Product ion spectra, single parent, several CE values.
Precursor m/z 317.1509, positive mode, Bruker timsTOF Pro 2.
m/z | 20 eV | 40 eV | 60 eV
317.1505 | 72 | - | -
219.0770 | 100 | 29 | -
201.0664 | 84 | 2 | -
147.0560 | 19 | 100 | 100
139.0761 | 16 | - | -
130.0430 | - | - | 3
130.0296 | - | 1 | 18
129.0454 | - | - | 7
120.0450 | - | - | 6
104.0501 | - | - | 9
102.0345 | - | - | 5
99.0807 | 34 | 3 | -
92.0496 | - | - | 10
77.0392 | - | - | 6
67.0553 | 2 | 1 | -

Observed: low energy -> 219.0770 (C11H11N2O3+) base peak; high energy -> 147.0560 (C8H7N2O+) base peak.
{"adduct": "[M+H]+", "formula": "C17H20N2O4", "smiles": "COC1CCCC1OC(=O)CCn1cnc2ccccc2c1=O"}
